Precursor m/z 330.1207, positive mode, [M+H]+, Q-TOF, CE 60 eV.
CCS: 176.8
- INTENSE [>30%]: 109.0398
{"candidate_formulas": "C13H17F2N5OS (+3.8 ppm), C10H21FN3O6P (-5.4 ppm), C10H24ClN5OS2 (+7.1 ppm); 54 CHNOPSFCl formulas within 10 ppm", "formula": "C13H17F2N5OS", "fragments": "109.0398 C5H5N2O+", "smiles": "CCC(CC)n1nc(C(=O)Nc2nnc(C(F)F)s2)cc1C"}
